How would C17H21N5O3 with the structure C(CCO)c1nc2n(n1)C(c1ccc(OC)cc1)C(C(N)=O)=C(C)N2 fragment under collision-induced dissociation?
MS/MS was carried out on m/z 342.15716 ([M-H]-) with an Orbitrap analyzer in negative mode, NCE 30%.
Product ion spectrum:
41.99792 | 118 [CNO-] / 141.07713 | 50 [C5H9N4O-] / 161.08192 | 24 [C8H9N4-] / 191.09224 | 402 [C9H11N4O-] / 214.09723 | 29 [C12H12N3O-] / 283.11780 | 57 [C15H15N4O2-] / 299.14903 | 999 [C16H19N4O2-] / 342.15546 | 29 [C17H20N5O3-]
